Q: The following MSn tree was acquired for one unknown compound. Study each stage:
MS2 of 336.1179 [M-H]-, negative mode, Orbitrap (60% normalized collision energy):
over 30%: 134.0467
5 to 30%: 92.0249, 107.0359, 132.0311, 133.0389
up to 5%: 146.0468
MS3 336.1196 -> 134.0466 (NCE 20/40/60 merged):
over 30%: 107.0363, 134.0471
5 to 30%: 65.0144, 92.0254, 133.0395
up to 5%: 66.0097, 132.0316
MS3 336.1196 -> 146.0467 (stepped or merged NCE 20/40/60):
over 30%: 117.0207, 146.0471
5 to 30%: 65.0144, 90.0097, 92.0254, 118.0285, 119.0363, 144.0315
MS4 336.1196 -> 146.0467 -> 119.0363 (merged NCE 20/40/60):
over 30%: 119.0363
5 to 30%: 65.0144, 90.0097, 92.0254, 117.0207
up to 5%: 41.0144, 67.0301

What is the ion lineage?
C14H13F3N7- -(C9H9F3N2)-> C5H4N5-
C14H13F3N7- -(C8H9F3N2)-> C6H4N5- -(CHN)-> C5H3N4-
Suggest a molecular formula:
C14H14F3N7
Assigned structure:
FC(F)(F)c1nc(CNc2ncnc3nc[nH]c23)c2n1CCCC2
